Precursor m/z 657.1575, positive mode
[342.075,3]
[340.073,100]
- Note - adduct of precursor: [2M+Na]+
- Which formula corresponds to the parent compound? C15H15N3O3S
- Precursor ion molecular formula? C30H30N6NaO6S2+
- Instrument: Bruker timsTOF Pro 2
- CE: 20 eV
- Collision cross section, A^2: 244.5
